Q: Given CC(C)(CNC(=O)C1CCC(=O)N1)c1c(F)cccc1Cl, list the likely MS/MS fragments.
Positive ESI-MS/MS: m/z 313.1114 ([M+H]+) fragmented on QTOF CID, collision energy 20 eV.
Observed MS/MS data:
over 30%: m/z 202.080 [C10H14ClFN+], 313.112 [C15H19ClFN2O2+], 84.044 [C4H6NO+], 143.006
5 to 30%: m/z 183.113 [C9H15N2O2+], 185.053 [C10H11ClF+], 72.081 [C4H10N+]
